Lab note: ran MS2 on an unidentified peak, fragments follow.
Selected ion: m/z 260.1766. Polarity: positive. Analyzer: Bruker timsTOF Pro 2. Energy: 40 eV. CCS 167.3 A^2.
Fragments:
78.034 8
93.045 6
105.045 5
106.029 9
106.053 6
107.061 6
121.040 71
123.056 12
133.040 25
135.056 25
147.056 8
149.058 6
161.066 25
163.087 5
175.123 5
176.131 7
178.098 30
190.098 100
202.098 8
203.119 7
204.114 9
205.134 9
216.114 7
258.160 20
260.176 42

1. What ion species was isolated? [M+H]+
2. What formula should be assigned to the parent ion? C15H22N3O+
3. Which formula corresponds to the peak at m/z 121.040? C6H5N2O+
4. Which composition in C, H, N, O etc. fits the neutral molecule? C15H21N3O
5. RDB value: 7
6. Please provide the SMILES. C1CCCCN(c2ccc(C(=O)NCC=C)cn2)C1
